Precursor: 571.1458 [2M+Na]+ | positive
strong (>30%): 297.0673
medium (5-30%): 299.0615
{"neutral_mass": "274.0776", "formula": "C14H14N2O2S", "precursor_ion": "C28H28N4NaO4S2+", "instrument": "Bruker timsTOF Pro 2", "collision_energy": "stepped 20/40/60 eV", "ccs": "233.6"}
